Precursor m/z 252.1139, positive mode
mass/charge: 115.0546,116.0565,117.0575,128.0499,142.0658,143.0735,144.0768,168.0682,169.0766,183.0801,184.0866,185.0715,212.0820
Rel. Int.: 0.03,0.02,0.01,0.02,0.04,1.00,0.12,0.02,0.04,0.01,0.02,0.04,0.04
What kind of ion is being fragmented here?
[M+H]+
neutral_monoisotopic_mass:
251.1059
Which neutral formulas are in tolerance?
C7H15ClFN7 (+1.9 ppm), C15H13N3O (+3.0 ppm), C9H15F2N3O3 (-6.1 ppm), C10H13F4N3 (+8.2 ppm); 12 CHNOPSFCl formulas within 10 ppm
Molecular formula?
C15H13N3O
Structure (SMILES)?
Cc1cc(-c2nc(C3CC3)no2)c2ccccc2n1
MS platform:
Bruker timsTOF Pro 2
Collision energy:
40 eV
Collision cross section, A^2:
158.6
